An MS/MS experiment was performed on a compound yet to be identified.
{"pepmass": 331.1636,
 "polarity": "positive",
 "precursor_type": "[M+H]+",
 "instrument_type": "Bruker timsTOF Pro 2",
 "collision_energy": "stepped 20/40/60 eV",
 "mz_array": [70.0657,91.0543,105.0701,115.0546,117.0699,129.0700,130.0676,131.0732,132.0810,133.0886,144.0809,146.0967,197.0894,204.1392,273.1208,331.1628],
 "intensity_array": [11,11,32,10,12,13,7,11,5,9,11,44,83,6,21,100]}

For [M+H]+ the neutral molecule weighs 331.1636 - 1.0073 = 330.1563.
Note: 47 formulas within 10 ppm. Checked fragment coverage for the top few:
C16H21F3N2O2 +2.5 ppm, 100%
C14H18N8O2 +3.2 ppm, 97%
C19H20F2N2O +5.9 ppm, 100%
C16H21F3N2O2 and C19H20F2N2O tie on the fragments. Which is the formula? C16H21F3N2O2 (+2.5 ppm, RDBE 6).
Sub-formulas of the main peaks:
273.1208 C13H16F3N2O+, loss of C3H6O
197.0894 C7H12F3N2O+, loss of C9H10O
146.0967 C10H12N+, loss of C6H10F3NO2
144.0809 C10H10N+, loss of C6H12F3NO2
131.0732 C9H9N+, loss of C7H13F3NO2
129.0700 C10H9+, loss of C6H13F3N2O2
117.0699 C9H9+, loss of C7H13F3N2O2
105.0701 C8H9+, loss of C8H13F3N2O2
91.0543 C7H7+, loss of C9H15F3N2O2; benzyl/tropylium
For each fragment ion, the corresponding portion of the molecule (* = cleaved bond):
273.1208 *C(c1ccccc1)C(C)N(*)CC(=O)NCC(F)(F)F
197.0894 *CC(C)N(*)CC(=O)NCC(F)(F)F
117.0699 *C(C)C(*)c1ccccc1
91.0543 *C(*)c1ccccc1
Conclusion: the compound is CC1COC(c2ccccc2)C(C)N1CC(=O)NCC(F)(F)F, formula C16H21F3N2O2.
